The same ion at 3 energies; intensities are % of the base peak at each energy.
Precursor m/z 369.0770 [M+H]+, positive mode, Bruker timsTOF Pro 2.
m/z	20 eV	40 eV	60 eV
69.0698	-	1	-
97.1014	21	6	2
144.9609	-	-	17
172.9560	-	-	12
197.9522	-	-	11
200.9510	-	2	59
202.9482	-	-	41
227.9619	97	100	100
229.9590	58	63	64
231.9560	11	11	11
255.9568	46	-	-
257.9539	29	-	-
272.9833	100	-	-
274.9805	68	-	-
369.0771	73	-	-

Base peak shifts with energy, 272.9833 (C10H7Cl2N2O3+) first, then 227.9619 (C9H4Cl2NO2+) at the top of the ramp.
1. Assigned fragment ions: 272.9833 C10H7Cl2N2O3+, 255.9568 C10H4Cl2NO3+, 227.9619 C9H4Cl2NO2+, 200.9510 C8H3Cl2O2+, 197.9522 C8H2Cl2NO+, 172.9560 C7H3Cl2O+, 144.9609 C6H3Cl2+, 97.1014 C7H13+
2. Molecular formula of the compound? C17H18Cl2N2O3
3. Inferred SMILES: c12cc(Cl)c(Cl)cc1C(=O)N(CC(=O)NC1CCC(C)CC1)C2=O
